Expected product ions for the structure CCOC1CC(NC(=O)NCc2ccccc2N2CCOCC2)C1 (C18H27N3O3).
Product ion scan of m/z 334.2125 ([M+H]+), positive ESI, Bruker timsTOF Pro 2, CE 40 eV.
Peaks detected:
{"msms": [[176.1078, 100], [146.0971, 21], [148.1130, 19], [164.1079, 12], [118.0660, 7], [120.0815, 6], [133.0895, 4], [131.0742, 3]]}
